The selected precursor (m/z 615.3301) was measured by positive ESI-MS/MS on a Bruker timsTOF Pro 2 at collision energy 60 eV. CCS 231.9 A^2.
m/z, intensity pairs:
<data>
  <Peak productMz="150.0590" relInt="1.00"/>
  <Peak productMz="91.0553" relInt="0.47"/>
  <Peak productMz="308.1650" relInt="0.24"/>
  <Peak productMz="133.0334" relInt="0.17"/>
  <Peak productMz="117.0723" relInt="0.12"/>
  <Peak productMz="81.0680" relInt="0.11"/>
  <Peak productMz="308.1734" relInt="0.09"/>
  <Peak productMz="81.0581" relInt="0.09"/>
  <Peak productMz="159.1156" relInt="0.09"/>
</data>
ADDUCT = [2M+H]+
NEUTRAL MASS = 307.1606
FORMULA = C17H25NO2S
FRAGMENTS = 150.0590 C5H12NO2S+, 133.0334 C5H9O2S+, 91.0553 C7H7+
SMILES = O=S1(=O)CCCC1CNC1CCC(Cc2ccccc2)C1
